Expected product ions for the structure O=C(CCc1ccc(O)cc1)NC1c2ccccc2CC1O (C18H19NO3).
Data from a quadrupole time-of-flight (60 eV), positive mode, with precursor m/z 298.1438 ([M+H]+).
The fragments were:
high (> 30 %): 77.0394 [C6H5+], 105.0705 [C8H9+], 107.0500 [C7H7O+] | mid (5–30 %): 79.0552 [C6H7+], 91.0554 [C7H7+], 103.0549 [C8H7+], 115.0547 [C9H7+], 133.0653 [C9H9O+] | low (≤ 5 %): 117.0576 [C8H7N+], 132.0816 [C9H10N+]
CCS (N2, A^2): 165.7
